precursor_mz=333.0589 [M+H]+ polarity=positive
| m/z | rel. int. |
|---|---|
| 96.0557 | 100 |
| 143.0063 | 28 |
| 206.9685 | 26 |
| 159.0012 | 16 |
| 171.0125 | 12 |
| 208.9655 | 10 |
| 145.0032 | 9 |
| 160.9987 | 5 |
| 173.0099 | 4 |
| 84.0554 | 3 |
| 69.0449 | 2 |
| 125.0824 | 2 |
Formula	C12H14ClFN4O2S
Precursor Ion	C12H15ClFN4O2S+
Fragments	206.9685 C7H5ClFO2S+, 143.0063 C7H5ClF+, 96.0557 C4H6N3+
Rdbe	7
Groups	sulfonamide, benzene ring, aryl fluoride, aryl chloride
Smiles	Cc1cc(S(=O)(=O)N(C)Cc2ncnn2C)c(Cl)cc1F
Instrument	Bruker timsTOF Pro 2
Collision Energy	40 eV
Ccs	168.5
